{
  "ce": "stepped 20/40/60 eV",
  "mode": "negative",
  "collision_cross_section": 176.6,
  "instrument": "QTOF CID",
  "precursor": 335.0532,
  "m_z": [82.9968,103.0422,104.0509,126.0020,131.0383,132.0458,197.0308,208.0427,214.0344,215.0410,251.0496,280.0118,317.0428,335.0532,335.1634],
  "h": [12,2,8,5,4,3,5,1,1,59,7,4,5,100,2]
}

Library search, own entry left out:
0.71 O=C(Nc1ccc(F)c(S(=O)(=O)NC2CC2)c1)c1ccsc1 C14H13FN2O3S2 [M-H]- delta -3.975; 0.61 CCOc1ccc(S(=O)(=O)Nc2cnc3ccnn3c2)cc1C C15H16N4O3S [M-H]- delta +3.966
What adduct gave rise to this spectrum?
[M-H]-
What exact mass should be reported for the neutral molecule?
336.0602
Possible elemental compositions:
C15H16N2O3S2 (+0.7 ppm), C12H17O9P (-1.6 ppm), C10H16F3O7P (+5.7 ppm); 113 CHNOPSFCl formulas within 10 ppm
Determine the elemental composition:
C15H16N2O3S2
Annotate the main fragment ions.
317.0428 C15H13N2O2S2-, 280.0118 C12H10NO3S2-, 251.0496 C11H11N2O3S-, 215.0410 C12H9NOS-, 131.0383 C8H5NO-, 126.0020 C5H4NOS-, 104.0509 C7H6N-, 82.9968 C4H3S-
What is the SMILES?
Cc1c(NC(=O)c2ccsc2)cccc1S(=O)(=O)NC1CC1
